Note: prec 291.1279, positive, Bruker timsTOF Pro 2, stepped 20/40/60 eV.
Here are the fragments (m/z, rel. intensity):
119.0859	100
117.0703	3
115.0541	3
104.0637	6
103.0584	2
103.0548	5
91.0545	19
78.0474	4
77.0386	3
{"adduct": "[M+H]+", "candidate_formulas": "C15H24Cl2O (+0.7 ppm), C14H18N4OS (+1.7 ppm), C11H16F6N2 (-3.9 ppm), C11H16F2N4O3 (+5.4 ppm), C6H14F4N8O (-7.1 ppm); 29 CHNOPSFCl formulas within 10 ppm", "formula": "C14H18N4OS", "diagnostic_ions": "91.0545 = benzyl/tropylium; 77.0386 = phenyl", "smiles": "c1c(C)ccc(C)c1CSc1nnc(C)n1CC(N)=O"}
